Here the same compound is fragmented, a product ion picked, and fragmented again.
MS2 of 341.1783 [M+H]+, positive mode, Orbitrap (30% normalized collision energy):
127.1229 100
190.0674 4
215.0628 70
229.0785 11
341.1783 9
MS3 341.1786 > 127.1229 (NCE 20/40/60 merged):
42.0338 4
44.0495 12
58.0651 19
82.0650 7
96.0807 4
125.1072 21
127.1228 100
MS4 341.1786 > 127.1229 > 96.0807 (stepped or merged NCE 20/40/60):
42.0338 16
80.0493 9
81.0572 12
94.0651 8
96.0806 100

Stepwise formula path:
C16H23F2N4O2+ -(C9H8F2N2O2)-> C7H15N2+ -(CH5N)-> C6H10N+
Molecular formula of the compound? C16H22F2N4O2. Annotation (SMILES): CN1CC2CN(C(=O)NCc3cc(OCC(F)F)ccn3)CC2C1.
